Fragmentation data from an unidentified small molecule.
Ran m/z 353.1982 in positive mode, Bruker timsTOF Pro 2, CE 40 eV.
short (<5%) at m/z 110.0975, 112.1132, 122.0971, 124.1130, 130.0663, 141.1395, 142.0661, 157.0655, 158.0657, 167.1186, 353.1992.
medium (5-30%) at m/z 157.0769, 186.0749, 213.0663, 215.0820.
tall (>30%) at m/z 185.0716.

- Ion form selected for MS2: [M+H]+
- Based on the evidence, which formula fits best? C20H24N4O2
- Identify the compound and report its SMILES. C1CC1N1CCC(CNC(=O)Cn2nc(-c3ccccc3)ccc2=O)C1
